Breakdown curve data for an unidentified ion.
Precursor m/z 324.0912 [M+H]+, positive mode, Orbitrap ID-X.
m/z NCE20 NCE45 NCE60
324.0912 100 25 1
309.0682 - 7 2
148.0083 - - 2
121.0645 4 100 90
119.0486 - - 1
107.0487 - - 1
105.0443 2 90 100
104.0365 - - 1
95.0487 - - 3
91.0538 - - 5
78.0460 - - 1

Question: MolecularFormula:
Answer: C16H13N5OS
Question: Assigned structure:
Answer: c1cc(OC)ccc1Cc1nn2c(-c3cccnc3)nnc2s1
